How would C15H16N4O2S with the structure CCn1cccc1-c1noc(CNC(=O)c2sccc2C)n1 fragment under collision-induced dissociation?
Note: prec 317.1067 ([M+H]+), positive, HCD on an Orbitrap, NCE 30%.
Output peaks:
95.073 : 2; 125.005 : 100; 136.087 : 23; 154.032 : 10; 182.027 : 5
